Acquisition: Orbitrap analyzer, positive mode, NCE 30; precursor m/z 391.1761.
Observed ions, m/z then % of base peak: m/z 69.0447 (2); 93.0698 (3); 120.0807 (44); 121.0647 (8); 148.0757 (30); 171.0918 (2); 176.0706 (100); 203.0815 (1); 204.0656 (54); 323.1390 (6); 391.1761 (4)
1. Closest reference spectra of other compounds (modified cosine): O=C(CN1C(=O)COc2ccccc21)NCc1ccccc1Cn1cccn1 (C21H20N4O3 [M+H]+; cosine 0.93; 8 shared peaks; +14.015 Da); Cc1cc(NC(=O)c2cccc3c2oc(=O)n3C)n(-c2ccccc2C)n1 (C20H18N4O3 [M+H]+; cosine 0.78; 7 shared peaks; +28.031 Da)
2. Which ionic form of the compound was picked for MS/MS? [M+H]+
3. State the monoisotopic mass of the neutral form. 390.1692
4. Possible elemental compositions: C22H22N4O3 (-0.9 ppm), C21H26O7 (+2.5 ppm), C11H24F2N6O7 (+3.5 ppm), C17H30F4OS2 (+3.6 ppm), C15H33ClFN2O2PS (+3.9 ppm); 53 CHNOPSFCl formulas within 5 ppm
5. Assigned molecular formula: C22H22N4O3
6. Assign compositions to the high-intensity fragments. 204.0656 C11H10NO3+; 176.0706 C10H10NO2+; 148.0757 C9H10NO+; 121.0647 C8H9O+; 120.0807 C8H10N+
7. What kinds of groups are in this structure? amide; lactam; benzene ring; imidazole
8. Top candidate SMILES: CC1Oc2ccccc2N(CC(=O)NCc2ccccc2Cn2ccnc2)C1=O
